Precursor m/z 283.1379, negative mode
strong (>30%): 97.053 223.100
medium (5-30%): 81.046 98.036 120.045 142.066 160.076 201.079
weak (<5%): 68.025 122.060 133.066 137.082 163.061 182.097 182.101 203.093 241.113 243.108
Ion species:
[M-H]-
Formula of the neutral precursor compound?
C13H18F2N4O
Q: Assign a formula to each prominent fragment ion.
243.108 C10H13F2N4O-, 223.100 C10H12FN4O-, 203.093 C10H11N4O-, 201.079 C10H9N4O-, 120.045 C7H6NO-
Substructure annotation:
amide
Name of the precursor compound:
N-[(4-cyclopropyl-4H-1,2,4-triazol-3-yl)methyl]-3,3-difluorocyclohexane-1-carboxamide
What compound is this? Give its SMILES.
O=C(NCc1nncn1C1CC1)C1CCCC(F)(F)C1
MS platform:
Bruker timsTOF Pro 2
Collision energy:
40 eV
CCS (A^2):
166.4
